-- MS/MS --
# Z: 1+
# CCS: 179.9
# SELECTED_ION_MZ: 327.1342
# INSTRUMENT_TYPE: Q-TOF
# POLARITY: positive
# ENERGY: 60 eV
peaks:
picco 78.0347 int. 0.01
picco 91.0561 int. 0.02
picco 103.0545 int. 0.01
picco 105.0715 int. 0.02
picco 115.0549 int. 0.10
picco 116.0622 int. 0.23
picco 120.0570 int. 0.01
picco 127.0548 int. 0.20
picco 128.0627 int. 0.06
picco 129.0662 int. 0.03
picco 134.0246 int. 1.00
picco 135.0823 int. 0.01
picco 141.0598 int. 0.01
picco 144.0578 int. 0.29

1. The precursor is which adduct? [M+H]+
2. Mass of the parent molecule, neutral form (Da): 326.1267
3. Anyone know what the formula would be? C18H18N2O4
4. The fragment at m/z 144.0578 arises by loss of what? C8H11N2O3
5. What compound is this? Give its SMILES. COc1cccc(C2CC(O)CN2C(=O)c2cc(C#N)oc2C)c1
